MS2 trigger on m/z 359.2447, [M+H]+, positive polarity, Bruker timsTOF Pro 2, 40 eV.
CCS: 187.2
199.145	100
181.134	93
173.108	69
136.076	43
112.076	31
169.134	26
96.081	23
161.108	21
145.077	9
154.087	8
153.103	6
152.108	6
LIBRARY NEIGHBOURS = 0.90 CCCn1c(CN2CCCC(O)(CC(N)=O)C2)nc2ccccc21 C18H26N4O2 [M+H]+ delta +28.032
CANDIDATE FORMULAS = C20H30N4O2 (+1.5 ppm), C18H35N2O3P (-3.1 ppm), C15H31ClN8 (+3.9 ppm), C13H27FN10O (+5.8 ppm), C25H30N2 (-9.7 ppm); 25 CHNOPSFCl formulas within 10 ppm
FORMULA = C20H30N4O2
FRAGMENTS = 199.145 C10H19N2O2+; 181.134 C10H17N2O+; 173.108 C11H13N2+; 136.076 C8H10NO+; 112.076 C6H10NO+
SMILES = CCCn1c(CN2CCCC(O)(CC(=O)N(C)C)C2)nc2ccccc21
